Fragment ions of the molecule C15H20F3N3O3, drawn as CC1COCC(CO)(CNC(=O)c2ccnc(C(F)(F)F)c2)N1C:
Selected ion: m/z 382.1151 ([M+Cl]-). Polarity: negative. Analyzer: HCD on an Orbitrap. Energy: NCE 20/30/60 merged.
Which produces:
strong (>30%): 346.138 [C15H19F3N3O3-]
medium (5-30%): 41.998 [CNO-] 57.034 [C3H5O-] 142.087 [C7H12NO2-] 146.022 [C6H3F3N-] 382.115
